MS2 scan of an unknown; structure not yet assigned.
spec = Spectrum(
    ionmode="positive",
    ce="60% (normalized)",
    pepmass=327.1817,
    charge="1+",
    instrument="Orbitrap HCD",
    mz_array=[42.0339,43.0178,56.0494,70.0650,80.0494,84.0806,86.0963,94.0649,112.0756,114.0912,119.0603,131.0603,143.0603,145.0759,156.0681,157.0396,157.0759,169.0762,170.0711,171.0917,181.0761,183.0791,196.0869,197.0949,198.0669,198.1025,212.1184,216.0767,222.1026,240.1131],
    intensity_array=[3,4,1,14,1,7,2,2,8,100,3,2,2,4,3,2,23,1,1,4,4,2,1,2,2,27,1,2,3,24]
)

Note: [M+H]+ assumed; M = 327.1817 - 1.0073 = 326.1744 Da.
16 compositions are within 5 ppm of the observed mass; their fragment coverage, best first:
C18H22N4O2 +0.5 ppm, 99%
C9H24FN8O2P +0.1 ppm, 92%
C13H22F4N4O +4.4 ppm, 67%
C10H24ClFN8O -0.4 ppm, 65%
The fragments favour C18H22N4O2 (+0.5 ppm; RDBE 10).
Fragment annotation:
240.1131 C14H14N3O+, loss of morpholine (C4H9NO)
198.1025 C12H12N3+, loss of C6H11NO2
181.0761 C12H9N2+, loss of C6H14N2O2
114.0912 C6H12NO+, loss of C12H11N3O
112.0756 C6H10NO+, loss of C12H13N3O
84.0806 C5H10N+, loss of C13H13N3O2
70.0650 C4H8N+, loss of C14H15N3O2
These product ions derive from CC(=O)c1c(C)nn2c3ccccc3n(CCN3CCOCC3)c12, molecular formula C18H22N4O2.
